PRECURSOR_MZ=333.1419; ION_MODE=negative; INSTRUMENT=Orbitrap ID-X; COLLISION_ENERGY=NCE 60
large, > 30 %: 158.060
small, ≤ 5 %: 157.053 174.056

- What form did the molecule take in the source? [M-H]-
- What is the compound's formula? C18H20F2N2O2
- Top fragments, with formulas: 158.060 C10H8NO-
- In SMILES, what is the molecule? Cc1c(C(=O)NC2CCC(C(F)F)CC2)[nH]c(=O)c2ccccc12
